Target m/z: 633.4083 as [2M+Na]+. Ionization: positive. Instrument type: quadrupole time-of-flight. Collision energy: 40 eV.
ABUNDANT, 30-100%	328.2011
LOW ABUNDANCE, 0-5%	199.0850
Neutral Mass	305.2103
Formula	C17H27N3O2
Groups	urea; pyridine; morpholine
Smiles	CC(C)C(NC(=O)N1CCOC(CCC)C1)c1ccccn1
Name	N-[2-methyl-1-(pyridin-2-yl)propyl]-2-propylmorpholine-4-carboxamide
